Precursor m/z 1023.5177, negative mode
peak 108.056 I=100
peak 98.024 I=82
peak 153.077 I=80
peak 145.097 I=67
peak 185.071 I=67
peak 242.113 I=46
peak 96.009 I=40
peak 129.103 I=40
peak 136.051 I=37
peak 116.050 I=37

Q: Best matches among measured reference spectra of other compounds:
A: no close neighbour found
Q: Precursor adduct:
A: [M-H]-
Q: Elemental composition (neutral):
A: C50H68N14O10
Q: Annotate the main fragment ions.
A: 116.050 C8H6N-
Q: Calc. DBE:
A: 24
Q: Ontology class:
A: Organic acids and derivatives > Carboxylic acids and derivatives > Amino acids, peptides, and analogues
Q: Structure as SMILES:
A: CCCCC(NC(C)=O)C(=O)NC1CC(=O)NCCCCC(C(=O)O)NC(=O)C(Cc2c[nH]c3ccccc23)NC(=O)C(CCCN=C(N)N)NC(=O)C(Cc2ccccc2)NC(=O)C(Cc2cnc[nH]2)NC1=O
Q: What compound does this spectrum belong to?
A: Bremelanotide
Q: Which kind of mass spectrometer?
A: Orbitrap ID-X
Q: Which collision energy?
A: NCE 60%
